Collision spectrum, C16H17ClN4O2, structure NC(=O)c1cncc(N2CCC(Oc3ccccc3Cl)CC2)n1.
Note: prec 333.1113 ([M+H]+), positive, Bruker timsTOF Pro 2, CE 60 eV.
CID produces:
strong (>30%): 93.045 107.049 [C7H7O+] 120.057 148.051 [C7H6N3O+] 151.062 [C6H7N4O+] 160.088 163.062 165.077 [C7H9N4O+]
medium (5-30%): 80.050 [C5H6N+] 133.063 133.076 [C8H9N2+] 205.109 [C10H13N4O+]
CCS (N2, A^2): 178.2
